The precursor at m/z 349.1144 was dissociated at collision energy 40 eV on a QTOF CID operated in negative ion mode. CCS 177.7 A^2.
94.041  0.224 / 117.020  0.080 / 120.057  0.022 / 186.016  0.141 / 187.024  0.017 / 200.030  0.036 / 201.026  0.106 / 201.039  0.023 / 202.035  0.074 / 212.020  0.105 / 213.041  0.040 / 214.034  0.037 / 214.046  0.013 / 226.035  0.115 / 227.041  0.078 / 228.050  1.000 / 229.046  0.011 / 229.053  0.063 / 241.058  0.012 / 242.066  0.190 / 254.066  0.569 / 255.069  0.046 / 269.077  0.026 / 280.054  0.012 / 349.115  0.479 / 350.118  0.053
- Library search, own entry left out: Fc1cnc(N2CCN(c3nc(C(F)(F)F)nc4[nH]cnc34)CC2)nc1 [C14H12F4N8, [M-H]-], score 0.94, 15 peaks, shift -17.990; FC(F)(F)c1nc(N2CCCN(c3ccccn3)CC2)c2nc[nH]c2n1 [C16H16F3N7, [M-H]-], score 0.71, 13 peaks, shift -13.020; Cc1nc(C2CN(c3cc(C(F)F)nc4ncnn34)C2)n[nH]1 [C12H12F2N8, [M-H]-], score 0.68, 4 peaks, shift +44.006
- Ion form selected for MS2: [M-H]-
- Which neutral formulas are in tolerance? C14H13F3N8 (+0.4 ppm), C9H24Cl2N6O4 (-5.5 ppm), C11H22N6O3S2 (+6.3 ppm), C12H20F5N2O2P (+9.8 ppm); 92 CHNOPSFCl formulas within 10 ppm
- Candidate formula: C14H13F3N8
- Formula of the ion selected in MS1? C14H12F3N8-
- SMILES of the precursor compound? FC(F)(F)c1nc(N2CCN(c3cccnn3)CC2)c2nc[nH]c2n1
